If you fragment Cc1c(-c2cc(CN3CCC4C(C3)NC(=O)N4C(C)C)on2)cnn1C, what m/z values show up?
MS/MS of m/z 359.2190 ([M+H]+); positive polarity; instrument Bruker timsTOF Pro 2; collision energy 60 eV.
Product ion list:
#m/z (Th)	rel. int.
70.066	31.1
82.066	69.7
84.081	32.0
96.045	35.6
111.056	100.0
122.072	29.7
125.072	30.5
139.088	85.0
CCS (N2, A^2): 196.2
